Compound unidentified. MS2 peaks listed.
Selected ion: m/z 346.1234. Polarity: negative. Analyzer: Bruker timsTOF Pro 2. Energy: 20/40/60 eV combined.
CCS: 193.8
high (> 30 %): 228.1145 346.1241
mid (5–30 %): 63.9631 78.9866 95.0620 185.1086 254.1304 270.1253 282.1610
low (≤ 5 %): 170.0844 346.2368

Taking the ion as [M-H]-, the neutral mass is 346.1234 + 1.0073 = 347.1307 Da.
70 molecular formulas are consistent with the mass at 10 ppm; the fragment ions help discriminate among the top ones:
C17H21N3O3S +0.9 ppm, 100%
C15H26NO4PS -3.9 ppm, 100%
C11H22N7O2PS +3.9 ppm, 100%
C10H18FN9O2S +5.3 ppm, 100%
Tie-break: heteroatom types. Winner C17H21N3O3S (+0.9 ppm, RDBE 9); runner-up C15H26NO4PS needs more element kinds.
Sub-formulas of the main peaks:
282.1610 C17H20N3O-, loss of sulfur dioxide (O2S)
254.1304 C15H16N3O-, loss of C2H4O2S
228.1145 C13H14N3O-, loss of C4H6O2S
185.1086 C12H13N2-, loss of C5H7NO3S
95.0620 C5H7N2-, loss of C12H13NO3S
78.9866 CH3O2S-, loss of C16H17N3O
63.9631 O2S-, loss of C17H20N3O
Which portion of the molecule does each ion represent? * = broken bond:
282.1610 *CCC(C*)NC(=O)c1ccc(Cn2nc(C)cc2C)cc1
228.1145 *NC(=O)c1ccc(Cn2nc(C)cc2C)cc1
185.1086 *c1ccc(Cn2nc(C)cc2C)cc1
95.0620 *n1nc(C)cc1C
The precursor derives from 4-[(3,5-dimethyl-1H-pyrazol-1-yl)methyl]-N-(1,1-dioxo-1lambda6-thiolan-3-yl)benzamide (C17H21N3O3S), SMILES Cc1cc(C)n(Cc2ccc(C(=O)NC3CCS(=O)(=O)C3)cc2)n1.
